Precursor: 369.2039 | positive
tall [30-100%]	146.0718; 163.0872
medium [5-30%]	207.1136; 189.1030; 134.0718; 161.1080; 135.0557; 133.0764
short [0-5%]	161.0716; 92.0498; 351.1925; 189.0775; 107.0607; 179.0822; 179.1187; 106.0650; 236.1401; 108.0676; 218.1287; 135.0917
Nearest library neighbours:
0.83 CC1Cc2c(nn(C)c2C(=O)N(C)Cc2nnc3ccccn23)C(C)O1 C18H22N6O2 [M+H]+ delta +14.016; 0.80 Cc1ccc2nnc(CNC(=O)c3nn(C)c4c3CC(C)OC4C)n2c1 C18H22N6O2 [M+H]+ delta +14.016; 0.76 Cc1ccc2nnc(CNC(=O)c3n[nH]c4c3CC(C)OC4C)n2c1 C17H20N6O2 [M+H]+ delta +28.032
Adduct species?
[M+H]+
Possible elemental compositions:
C16H33O7P (+0.6 ppm), C11H26ClFN10O (+0.7 ppm), C19H24N6O2 (+1.5 ppm); 54 CHNOPSFCl formulas within 10 ppm
Elemental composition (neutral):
C19H24N6O2
Identify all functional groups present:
amide; pyridine; pyrazole
Suggested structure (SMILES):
c1cc2nnc(CNC(=O)c3c4c(nn3CC)C(C)OC(C)C4)n2cc1C
Which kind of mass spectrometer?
Bruker timsTOF Pro 2
Which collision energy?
40 eV
Collision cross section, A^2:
197.0
